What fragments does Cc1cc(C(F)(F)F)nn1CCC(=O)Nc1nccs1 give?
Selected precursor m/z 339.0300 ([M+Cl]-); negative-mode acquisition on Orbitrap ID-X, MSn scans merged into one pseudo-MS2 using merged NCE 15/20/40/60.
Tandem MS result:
303.0531	38	C11H10F3N4OS-
153.0127	9	C6H5N2OS-
149.0329	100	C5H4F3N2-
129.0269	14	C5H3F2N2-
101.0208	8
99.0021	3	C3H3N2S-
81.0145	14
